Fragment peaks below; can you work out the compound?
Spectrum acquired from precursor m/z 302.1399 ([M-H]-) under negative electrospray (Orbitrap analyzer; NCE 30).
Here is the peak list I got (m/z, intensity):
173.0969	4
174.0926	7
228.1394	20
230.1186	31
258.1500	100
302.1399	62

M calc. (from [M-H]-): 302.1399 + 1.0073 = 303.1472 Da
Even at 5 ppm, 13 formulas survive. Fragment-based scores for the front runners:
C8H23FN5O4P 0.0 ppm, 100%
C17H21NO4 +0.4 ppm, 100%
C9H23ClFN5O3 -0.6 ppm, 94%
C10H21N7O2S -1.9 ppm, 62%
C11H22N5O3P +3.8 ppm, 36%
Tie-break: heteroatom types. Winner C17H21NO4 (+0.4 ppm, RDBE 8); runner-up C8H23FN5O4P needs more element kinds.
Identify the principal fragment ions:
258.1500 C16H20NO2-, loss of carbon dioxide (CO2)
230.1186 C14H16NO2-, loss of C3H4O2
228.1394 C15H18NO-, loss of C2H2O3
174.0926 C11H12NO-, loss of C6H8O3
Here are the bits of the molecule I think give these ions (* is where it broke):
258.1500 *C1(NC(=O)c2ccc(C3CCC3)cc2)CCOCC1
174.0926 *NC(=O)c1ccc(C2CCC2)cc1
This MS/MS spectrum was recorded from O=C(NC1(C(=O)O)CCOCC1)c1ccc(C2CCC2)cc1, which has the formula C17H21NO4.
